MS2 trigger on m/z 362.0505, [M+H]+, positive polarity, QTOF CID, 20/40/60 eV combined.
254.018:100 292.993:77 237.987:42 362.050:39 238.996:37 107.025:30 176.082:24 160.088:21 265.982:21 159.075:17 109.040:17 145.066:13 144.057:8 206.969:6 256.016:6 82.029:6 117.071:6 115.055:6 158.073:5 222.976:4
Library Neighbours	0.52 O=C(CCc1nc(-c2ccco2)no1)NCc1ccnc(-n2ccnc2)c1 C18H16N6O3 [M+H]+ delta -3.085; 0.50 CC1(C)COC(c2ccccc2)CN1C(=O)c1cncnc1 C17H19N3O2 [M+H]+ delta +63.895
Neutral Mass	361.0426
Formula	C16H16BrN3O2
Precursor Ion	C16H17BrN3O2+
Fragments	254.018 C11H13BrNO+, 238.996 C10H10BrNO+, 237.987 C10H9BrNO+, 176.082 C9H10N3O+, 107.025 C5H3N2O+
Rdbe	10
Smiles	c1ncc(C(=O)N2CCCC2c2cc(Br)ccc2OC)cn1
